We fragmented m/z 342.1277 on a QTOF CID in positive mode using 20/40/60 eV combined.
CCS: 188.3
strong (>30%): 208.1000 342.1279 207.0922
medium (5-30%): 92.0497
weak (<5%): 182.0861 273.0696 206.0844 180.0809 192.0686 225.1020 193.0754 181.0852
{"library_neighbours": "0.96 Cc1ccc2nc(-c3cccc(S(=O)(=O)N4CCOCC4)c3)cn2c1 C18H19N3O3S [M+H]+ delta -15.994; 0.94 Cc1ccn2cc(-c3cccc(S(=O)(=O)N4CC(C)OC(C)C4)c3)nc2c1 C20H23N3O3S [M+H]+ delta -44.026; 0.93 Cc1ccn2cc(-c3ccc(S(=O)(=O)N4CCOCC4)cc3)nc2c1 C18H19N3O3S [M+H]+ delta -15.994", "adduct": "[M+H]+", "neutral_mass": "341.1198", "formula": "C18H19N3O2S", "name": "1-(3-{6-methylimidazo[1,2-a]pyridin-2-yl}benzenesulfonyl)pyrrolidine", "smiles": "Cc1ccc2nc(-c3cccc(S(=O)(=O)N4CCCC4)c3)cn2c1"}
